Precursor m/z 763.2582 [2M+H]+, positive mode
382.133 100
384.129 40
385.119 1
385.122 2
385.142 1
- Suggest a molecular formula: C21H20ClN3O2
- Key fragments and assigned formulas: 382.133 C21H21ClN3O2+
- Which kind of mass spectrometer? Bruker timsTOF Pro 2
- Collision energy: 40 eV
- Collision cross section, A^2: 278.6
